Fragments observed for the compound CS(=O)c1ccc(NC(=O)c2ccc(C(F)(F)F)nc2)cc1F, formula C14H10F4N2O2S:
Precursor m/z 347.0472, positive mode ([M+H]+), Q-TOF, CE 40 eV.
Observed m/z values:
146.0220 175
147.0299 160
158.0078 104
158.0202 80 C7H3F3N+
174.0170 999
284.0568 56 C13H8F4N2O+
330.0447 85
332.0238 279 C13H8F4N2O2S+
